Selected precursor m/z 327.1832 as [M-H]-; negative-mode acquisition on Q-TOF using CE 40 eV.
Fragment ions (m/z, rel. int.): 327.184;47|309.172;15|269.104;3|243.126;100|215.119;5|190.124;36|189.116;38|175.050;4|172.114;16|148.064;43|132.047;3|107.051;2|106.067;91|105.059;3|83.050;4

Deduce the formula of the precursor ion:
C18H23N4O2-
Neutral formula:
C18H24N4O2
Identify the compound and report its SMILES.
Cc1cc(C(=O)NCc2ccnn2C)ccc1NC(=O)CC(C)C
